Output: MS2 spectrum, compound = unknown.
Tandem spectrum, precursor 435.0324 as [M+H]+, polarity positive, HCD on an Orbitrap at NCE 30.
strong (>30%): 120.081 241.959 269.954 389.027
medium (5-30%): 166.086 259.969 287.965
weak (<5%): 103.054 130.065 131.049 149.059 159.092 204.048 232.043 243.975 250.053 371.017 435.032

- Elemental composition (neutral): C20H16Cl2N2O3S
- Structure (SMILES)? O=C(Cc1csc(-c2c(Cl)cccc2Cl)n1)NC(Cc1ccccc1)C(=O)O
